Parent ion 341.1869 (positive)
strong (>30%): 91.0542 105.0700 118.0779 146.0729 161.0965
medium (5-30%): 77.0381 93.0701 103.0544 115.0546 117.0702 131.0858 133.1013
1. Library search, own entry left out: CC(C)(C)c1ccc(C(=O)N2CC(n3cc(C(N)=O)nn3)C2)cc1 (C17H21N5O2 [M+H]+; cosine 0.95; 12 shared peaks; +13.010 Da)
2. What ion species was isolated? [M+H]+
3. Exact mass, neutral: 340.1787
4. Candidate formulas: C20H24N2O3 (+2.7 ppm), C10H22F2N8O3 (+3.9 ppm), C12H29ClN6OS (-4.7 ppm), C16H30ClFO4 (-6.0 ppm), C20H27ClF2 (+7.9 ppm); 42 CHNOPSFCl formulas within 10 ppm
5. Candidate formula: C20H24N2O3
6. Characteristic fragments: 77.0381 = phenyl
7. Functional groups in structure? amide, methoxy, benzene ring
8. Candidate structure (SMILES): COCC(=O)Nc1ccccc1NC(=O)c1ccc(C(C)(C)C)cc1
9. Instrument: Bruker timsTOF Pro 2
10. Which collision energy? 60 eV
11. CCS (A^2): 189.7
